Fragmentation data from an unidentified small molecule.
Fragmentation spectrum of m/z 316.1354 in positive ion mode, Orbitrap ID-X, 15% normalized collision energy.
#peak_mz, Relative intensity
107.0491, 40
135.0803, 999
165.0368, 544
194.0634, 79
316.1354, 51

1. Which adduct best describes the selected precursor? [M+H]+
2. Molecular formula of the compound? C18H21NO2S
3. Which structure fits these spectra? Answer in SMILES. c1(OCC)ccc(CNC(=O)c2cc3c(s2)CCCC3)cc1
